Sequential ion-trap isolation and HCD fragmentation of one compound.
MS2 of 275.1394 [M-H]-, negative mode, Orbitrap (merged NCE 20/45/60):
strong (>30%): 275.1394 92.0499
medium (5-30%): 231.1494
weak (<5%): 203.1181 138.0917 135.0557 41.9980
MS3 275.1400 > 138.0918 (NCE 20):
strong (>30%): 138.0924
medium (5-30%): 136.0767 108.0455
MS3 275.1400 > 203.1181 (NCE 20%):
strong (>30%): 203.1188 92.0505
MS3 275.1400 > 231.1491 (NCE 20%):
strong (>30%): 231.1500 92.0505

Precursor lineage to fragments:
C15H19N2O3- -(C7H7NO2)-> C8H12NO-
C15H19N2O3- -(C3H4O2)-> C12H15N2O-
C15H19N2O3- -(CO2)-> C14H19N2O-
1. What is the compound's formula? C15H20N2O3
2. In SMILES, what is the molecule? Cc1cc(C(=O)N2CCC(CCC(=O)O)CC2)ccn1
